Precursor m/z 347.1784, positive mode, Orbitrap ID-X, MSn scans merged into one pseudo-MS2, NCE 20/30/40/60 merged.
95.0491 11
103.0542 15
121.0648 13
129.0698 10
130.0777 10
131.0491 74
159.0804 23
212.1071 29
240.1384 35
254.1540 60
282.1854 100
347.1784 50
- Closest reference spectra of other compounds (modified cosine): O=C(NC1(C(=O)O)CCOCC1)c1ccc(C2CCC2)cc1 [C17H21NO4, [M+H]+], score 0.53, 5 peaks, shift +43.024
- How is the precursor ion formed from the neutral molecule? [M+H]+
- Candidate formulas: C19H26N2O2S (-1.1 ppm), C17H20F2N6 (-1.8 ppm), C12H29ClFN4O2P (+3.0 ppm), C14H29F3N2S2 (-3.8 ppm); 27 CHNOPSFCl formulas within 5 ppm
- So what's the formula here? C19H26N2O2S
- Label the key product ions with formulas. 282.1854 C19H24NO+, 254.1540 C17H20NO+, 131.0491 C9H7O+
- What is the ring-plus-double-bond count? 8
- Proposed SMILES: N=S1(=O)CCCC2(CCCN2C(=O)c2cccc(C3CCC3)c2)C1
